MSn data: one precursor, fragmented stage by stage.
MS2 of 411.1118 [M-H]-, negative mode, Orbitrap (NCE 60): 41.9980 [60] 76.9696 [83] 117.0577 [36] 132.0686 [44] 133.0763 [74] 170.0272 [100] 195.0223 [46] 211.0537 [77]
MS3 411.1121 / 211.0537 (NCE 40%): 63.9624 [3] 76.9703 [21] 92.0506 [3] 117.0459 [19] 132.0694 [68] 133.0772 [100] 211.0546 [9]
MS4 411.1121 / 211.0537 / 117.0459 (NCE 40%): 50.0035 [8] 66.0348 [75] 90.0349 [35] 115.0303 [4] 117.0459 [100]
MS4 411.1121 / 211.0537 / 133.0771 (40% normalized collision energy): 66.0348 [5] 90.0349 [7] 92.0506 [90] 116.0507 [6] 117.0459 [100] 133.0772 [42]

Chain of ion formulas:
C20H19N4O4S-, minus C11H8N2O2 gives C9H11N2O2S-, minus CH2O2S gives C8H9N2-
Q: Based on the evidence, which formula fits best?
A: C20H20N4O4S
Q: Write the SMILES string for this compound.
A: CC(=NNC(=O)c1c(-c2ccccc2)noc1C)c1ccc(NS(C)(=O)=O)cc1
Q: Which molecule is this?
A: N-(4-{N-[(5-methyl-3-phenyl-4-isoxazolyl)carbonyl]ethanehydrazonoyl}phenyl)methanesulfonamide
